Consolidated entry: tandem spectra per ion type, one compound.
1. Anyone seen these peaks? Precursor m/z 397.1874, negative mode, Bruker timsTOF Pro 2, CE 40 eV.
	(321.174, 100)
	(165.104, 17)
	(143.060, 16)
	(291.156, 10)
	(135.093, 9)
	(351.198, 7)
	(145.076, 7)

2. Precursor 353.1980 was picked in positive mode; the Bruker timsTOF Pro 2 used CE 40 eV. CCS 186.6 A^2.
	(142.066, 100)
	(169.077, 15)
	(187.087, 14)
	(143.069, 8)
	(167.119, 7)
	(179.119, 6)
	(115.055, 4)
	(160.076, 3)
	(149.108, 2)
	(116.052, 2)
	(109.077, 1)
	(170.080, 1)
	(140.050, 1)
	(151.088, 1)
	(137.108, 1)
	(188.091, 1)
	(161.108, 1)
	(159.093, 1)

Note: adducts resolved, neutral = 352.1892 from 397.1874 as [M+HCOO]-, 352.1907 from 353.1980 as [M+H]+.
FORMULA: C20H24N4O2
FRAGMENTS: from the [M+H]+ precursor, 187.087 C11H11N2O+; 179.119 C10H15N2O+; 169.077 C11H9N2+; 167.119 C9H15N2O+; 142.066 C10H8N+
SMILES: CCn1cc(C2OCCC2CNc2nc3ccccc3cc2CO)cn1
NAME: rac-[2-({[(2R,3S)-2-(1-ethyl-1H-pyrazol-4-yl)oxolan-3-yl]methyl}amino)quinolin-3-yl]methanol
